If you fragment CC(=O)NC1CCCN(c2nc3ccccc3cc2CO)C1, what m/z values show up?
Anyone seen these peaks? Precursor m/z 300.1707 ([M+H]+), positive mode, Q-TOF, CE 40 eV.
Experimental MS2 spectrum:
s (>30%): 142.0655 / 171.0922 / 223.1237 | m (5-30%): 82.0651 / 84.0809 / 124.0760 / 126.0916 / 158.0841 / 159.0917 / 182.0857 / 195.0924 / 197.1068 / 212.1188 / 213.1024 / 240.1499
